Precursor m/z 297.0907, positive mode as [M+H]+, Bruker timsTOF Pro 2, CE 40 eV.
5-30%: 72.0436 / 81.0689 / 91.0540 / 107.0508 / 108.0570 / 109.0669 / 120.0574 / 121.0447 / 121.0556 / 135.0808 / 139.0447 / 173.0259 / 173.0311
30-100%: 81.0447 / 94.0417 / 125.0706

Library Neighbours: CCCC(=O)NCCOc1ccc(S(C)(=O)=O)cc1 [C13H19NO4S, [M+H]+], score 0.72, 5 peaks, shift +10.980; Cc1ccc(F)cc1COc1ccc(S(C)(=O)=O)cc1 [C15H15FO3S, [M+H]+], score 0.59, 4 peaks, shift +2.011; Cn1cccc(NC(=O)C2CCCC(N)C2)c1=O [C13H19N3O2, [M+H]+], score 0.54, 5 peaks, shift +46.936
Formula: C13H16N2O4S
Groups: sulfone; urea; benzene ring; alkyne
Smiles: C#CCNC(=O)NCCOc1ccc(S(C)(=O)=O)cc1
Name: 1-[2-(4-methanesulfonylphenoxy)ethyl]-3-(prop-2-yn-1-yl)urea
